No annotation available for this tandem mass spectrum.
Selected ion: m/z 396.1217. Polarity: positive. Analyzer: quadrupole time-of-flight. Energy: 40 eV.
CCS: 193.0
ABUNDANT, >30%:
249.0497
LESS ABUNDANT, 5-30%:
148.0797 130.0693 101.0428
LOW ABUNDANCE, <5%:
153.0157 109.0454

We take [M+H]+, so the intact neutral weighs 396.1217 - 1.0073 = 395.1144 Da.
154 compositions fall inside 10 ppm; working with C18H22FN3O2S2 (+1.7 ppm; RDBE 9).
Diagnostic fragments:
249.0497 C12H10FN2OS+, loss of C6H13NOS
148.0797 C6H14NOS+, loss of C12H9FN2OS
130.0693 C6H12NS+, loss of C12H11FN2O2S
109.0454 C7H6F+, loss of C11H17N3O2S2; fluorobenzyl
101.0428 C5H9S+, loss of C13H14FN3O2S
The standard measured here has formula C18H22FN3O2S2 and structure C(c1ccccc1F)c1sc(NC(=O)N2CCS(=O)CC(C)C2)nc1C.
FYI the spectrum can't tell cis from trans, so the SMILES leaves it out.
